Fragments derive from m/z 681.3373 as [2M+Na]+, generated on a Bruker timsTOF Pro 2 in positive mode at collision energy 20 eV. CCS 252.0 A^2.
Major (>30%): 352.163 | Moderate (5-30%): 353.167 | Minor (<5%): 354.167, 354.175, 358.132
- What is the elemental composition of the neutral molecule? C18H23N3O3
